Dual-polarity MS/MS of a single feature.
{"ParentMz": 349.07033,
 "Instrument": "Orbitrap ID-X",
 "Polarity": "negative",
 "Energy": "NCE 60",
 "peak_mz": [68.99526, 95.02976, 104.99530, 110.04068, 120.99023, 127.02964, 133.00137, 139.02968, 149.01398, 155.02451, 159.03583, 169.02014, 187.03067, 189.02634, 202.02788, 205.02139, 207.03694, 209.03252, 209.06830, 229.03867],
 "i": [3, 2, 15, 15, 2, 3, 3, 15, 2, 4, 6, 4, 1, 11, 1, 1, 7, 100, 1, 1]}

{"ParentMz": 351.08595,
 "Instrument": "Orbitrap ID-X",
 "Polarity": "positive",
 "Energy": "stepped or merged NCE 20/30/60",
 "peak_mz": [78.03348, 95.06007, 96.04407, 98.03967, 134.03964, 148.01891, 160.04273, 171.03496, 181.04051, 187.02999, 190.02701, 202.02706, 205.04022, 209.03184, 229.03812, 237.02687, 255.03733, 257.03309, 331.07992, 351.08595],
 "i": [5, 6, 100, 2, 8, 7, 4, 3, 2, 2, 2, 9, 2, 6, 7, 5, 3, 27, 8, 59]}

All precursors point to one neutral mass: 350.0776 from 349.07033 as [M-H]-; 350.0787 from 351.08595 as [M+H]+.
Formula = C16H10F4N4O
Fragments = from the [M+H]+ precursor, 331.07992 C16H10F3N4O+, 257.03309 C11H5F4N2O+, 229.03812 C10H5F4N2+, 209.03184 C10H4F3N2+, 95.06007 C5H7N2+
Smiles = n1ccc(NC(=O)c2cnn(-c3ccccc3F)c2C(F)(F)F)cc1
Name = 1-(2-fluorophenyl)-N-(pyridin-4-yl)-5-(trifluoromethyl)-1H-pyrazole-4-carboxamide
